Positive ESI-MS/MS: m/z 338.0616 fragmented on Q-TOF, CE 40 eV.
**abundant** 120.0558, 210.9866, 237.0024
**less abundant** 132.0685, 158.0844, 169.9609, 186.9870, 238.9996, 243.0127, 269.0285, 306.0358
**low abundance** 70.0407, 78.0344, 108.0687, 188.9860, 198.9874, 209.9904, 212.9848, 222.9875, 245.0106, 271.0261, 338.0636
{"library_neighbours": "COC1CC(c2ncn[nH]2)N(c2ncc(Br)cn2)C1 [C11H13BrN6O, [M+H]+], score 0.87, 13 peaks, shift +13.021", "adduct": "[M+H]+", "formula": "C13H16BrN5O", "precursor_ion": "C13H17BrN5O+", "fragments": "237.0024 C10H10BrN2+; 210.9866 C8H8BrN2+; 120.0558 C6H6N3+", "smiles": "COC1CC(c2ncn[nH]2)N(c2ccc(Br)c(C)n2)C1"}
